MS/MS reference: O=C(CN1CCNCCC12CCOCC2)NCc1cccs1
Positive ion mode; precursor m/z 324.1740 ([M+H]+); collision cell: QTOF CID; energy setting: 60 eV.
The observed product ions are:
mz,Rel. Int.,ion
97.0111,100,C5H5S+
85.0763,11,C4H9N2+
81.0699,8,C6H9+
99.0069,5,
79.0538,5,C6H7+
77.0389,2,C6H5+
Collision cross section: 178.0
